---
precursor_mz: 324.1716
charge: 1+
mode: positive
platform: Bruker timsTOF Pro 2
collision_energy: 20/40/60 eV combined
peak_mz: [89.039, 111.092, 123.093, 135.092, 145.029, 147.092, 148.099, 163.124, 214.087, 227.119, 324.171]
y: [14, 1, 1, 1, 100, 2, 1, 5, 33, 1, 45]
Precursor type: [M+H]+. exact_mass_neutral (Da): 323.1634. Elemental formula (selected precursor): C19H22N3O2+. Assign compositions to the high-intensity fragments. 214.087 C13H12NO2+, 145.029 C9H5O2+, 89.039 C7H5+. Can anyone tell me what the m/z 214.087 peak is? C13H12NO2+. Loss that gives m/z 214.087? C6H10N2. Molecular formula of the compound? C19H21N3O2. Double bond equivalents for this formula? 11. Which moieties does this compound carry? amide; benzene ring; pyrrolidine; furan; pyrazole. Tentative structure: Cc1nn(C)c(C)c1C1CCCN1C(=O)c1cc2ccccc2o1.
